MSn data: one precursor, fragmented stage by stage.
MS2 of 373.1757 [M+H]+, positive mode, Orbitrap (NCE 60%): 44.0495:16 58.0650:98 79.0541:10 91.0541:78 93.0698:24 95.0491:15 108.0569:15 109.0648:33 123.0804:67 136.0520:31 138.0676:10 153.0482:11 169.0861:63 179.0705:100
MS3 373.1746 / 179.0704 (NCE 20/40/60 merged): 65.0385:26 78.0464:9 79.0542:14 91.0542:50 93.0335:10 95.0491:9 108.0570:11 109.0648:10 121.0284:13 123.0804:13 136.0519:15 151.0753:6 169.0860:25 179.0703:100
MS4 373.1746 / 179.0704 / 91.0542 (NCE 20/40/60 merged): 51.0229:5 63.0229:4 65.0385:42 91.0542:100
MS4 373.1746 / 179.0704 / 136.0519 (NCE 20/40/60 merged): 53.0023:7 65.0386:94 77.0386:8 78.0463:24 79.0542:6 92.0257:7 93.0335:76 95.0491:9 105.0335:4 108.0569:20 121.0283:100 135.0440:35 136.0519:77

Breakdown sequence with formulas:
C20H25N2O5+, minus C10H14N2O2 gives C10H11O3+, minus C3H4O3 gives C7H7+
C20H25N2O5+, minus C10H14N2O2 gives C10H11O3+, minus C2H3O gives C8H8O2+
Which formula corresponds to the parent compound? C20H24N2O5. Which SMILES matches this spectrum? COc1cc(C(=O)Nc2cccc(OCC(=O)N(C)C)c2)cc(OC)c1C.
